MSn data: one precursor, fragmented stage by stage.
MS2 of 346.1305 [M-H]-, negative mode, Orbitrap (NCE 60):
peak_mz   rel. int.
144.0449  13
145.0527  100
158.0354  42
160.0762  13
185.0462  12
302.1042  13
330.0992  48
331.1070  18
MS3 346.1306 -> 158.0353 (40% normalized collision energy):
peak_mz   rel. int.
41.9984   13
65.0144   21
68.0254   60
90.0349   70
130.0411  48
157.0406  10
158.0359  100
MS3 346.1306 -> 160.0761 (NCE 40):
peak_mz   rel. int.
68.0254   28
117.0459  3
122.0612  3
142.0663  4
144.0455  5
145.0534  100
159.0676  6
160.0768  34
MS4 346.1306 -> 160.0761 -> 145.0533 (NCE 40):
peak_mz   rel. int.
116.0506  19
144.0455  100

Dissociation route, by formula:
C19H16N5O2- -(C9H6N4O)-> C10H10NO- -(CH3)-> C9H7NO-
Give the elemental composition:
C19H17N5O2
Compound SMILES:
c1(-n2cnnc2)ccc(NC(=O)c2ccc3c(c2)C(C)(C)C(=O)N3)cc1
What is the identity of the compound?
3,3-dimethyl-2-oxo-N-[4-(4H-1,2,4-triazol-4-yl)phenyl]-2,3-dihydro-1H-indole-5-carboxamide
